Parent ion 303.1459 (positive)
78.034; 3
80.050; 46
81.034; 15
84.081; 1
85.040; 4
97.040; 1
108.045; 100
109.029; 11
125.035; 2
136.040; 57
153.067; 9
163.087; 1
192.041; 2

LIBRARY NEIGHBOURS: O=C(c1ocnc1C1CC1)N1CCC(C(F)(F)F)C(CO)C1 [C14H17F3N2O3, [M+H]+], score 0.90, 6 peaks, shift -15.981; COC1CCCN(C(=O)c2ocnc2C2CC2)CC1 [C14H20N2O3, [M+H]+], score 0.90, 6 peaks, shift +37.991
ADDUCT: [M+H]+
NEUTRAL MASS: 302.1379
CANDIDATE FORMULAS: C8H24ClN6O2P (-0.2 ppm), C7H20ClFN8O2 (+1.5 ppm), C15H18N4O3 (+2.4 ppm), C10H24F2N4S2 (-8.0 ppm); 32 CHNOPSFCl formulas within 10 ppm
FORMULA: C15H18N4O3
SMILES: N(C(=O)c1ocnc1C1CC1)C1CCCC1Oc1cn[nH]c1
INSTRUMENT: Bruker timsTOF Pro 2
COLLISION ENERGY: 40 eV
CCS: 173.3
